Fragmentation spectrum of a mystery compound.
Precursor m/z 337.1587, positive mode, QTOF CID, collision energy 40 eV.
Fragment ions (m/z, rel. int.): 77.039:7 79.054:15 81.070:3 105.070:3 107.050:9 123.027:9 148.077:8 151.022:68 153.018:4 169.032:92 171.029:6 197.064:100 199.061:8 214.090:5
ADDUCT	[M+H]+
NEUTRAL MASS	336.1508
PRECURSOR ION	C17H25N2O3S+
FRAGMENTS	197.064 C10H13O2S+; 169.032 C8H9O2S+; 151.022 C8H7OS+
DIAGNOSTIC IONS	77.039 = phenyl
FORMULA	C17H24N2O3S
SMILES	CCS(=O)(=O)c1ccccc1CCNC(=O)C1CC(N)C2CC12
